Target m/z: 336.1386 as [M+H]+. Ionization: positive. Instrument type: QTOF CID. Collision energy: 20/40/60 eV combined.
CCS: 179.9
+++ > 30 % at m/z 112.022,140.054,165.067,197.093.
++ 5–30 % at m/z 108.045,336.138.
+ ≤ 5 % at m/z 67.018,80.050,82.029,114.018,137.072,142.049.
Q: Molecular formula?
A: C16H21N3O3S
Q: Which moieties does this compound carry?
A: ester; methoxy; urea; thiazole
Q: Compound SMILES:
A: CN1C(=O)N(C)C(c2cnc(C3CCC3)s2)C(C(=O)OC)=C1C
